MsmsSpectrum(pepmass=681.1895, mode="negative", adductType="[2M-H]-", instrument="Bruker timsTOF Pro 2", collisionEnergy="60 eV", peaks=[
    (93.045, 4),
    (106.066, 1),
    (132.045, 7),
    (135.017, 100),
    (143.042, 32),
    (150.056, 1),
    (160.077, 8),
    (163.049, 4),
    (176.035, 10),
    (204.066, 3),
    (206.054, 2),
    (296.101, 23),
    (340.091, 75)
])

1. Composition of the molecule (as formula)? C15H14F3N3O3
2. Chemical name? 2-methyl-5-{2-[3-(trifluoromethyl)-1H-pyrazol-1-yl]propanamido}benzoic acid
3. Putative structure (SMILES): Cc1ccc(NC(=O)C(C)n2ccc(C(F)(F)F)n2)cc1C(=O)O
